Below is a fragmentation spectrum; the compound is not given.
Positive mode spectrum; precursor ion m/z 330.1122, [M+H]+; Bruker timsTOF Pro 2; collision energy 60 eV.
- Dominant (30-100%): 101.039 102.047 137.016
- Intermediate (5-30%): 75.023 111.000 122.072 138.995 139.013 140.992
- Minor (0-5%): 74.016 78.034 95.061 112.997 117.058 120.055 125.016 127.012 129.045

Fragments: 125.016 C7H6Cl+, 122.072 C6H8N3+, 117.058 C8H7N+, 111.000 C6H4Cl+, 75.023 C6H3+
Diagnostic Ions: 125.016 = chlorobenzyl
Formula: C16H16ClN5O
Groups: secondary amine, benzene ring, aryl chloride
Smiles: Clc1ccc(-c2cnc(CNC3CCc4ncnn4C3)o2)cc1
